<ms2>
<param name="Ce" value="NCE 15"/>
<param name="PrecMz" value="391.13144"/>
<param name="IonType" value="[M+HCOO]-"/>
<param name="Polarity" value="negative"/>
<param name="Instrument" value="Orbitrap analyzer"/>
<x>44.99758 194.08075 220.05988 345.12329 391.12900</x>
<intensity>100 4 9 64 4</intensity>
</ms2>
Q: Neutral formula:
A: C18H19FN2O4
Q: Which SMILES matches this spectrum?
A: N(CC(C)(O)c1ccc2c(c1)OCO2)C(=O)NCc1ccc(F)cc1
